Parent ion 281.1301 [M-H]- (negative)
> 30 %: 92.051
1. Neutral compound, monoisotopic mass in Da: 282.1368
2. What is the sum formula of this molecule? C17H18N2O2
3. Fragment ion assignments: 92.051 C6H6N-
4. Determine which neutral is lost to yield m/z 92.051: C11H11NO2
5. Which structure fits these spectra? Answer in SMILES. CNC(=O)c1ccccc1NC(=O)CCc1ccccc1
6. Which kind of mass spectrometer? Bruker timsTOF Pro 2
7. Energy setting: 60 eV
8. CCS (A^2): 170.4
